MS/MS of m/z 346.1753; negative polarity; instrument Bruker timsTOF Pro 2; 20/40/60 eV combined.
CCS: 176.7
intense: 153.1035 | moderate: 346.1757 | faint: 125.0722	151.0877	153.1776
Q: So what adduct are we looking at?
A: [M-H]-
Q: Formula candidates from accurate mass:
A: C16H24F3N3O2 (+1.5 ppm), C9H27FN7O4P (-5.9 ppm), C16H30ClN3OS (+8.0 ppm), C11H22F5N7 (-9.0 ppm); 36 CHNOPSFCl formulas within 10 ppm
Q: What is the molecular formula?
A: C16H24F3N3O2
Q: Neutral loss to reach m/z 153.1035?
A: C8H10F3NO
Q: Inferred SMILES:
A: O=C(NC1CC1)C1CCCN1C(=O)NC(C1CCCC1)C(F)(F)F
